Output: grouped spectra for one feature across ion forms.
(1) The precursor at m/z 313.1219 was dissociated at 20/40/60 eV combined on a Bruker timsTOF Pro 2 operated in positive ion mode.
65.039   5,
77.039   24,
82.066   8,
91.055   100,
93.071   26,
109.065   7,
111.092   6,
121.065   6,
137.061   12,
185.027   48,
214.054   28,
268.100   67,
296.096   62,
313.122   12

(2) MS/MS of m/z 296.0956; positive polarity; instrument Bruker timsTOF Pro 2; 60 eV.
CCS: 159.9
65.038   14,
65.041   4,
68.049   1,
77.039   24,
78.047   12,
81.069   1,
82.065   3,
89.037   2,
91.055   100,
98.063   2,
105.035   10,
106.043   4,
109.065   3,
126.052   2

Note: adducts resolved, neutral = 312.1146 from 313.1219 as [M+H]+, 312.1149 from 296.0956 as [M+H-NH3]+.
FORMULA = C14H20N2O4S
FRAGMENTS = from the [M+H-NH3]+ precursor, 105.035 C7H5O+, 91.055 C7H7+, 78.047 C6H6+, 77.039 C6H5+, 65.038 C5H5+
SMILES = COc1ccc(C)cc1S(=O)(=O)N1CCC(C(N)=O)CC1
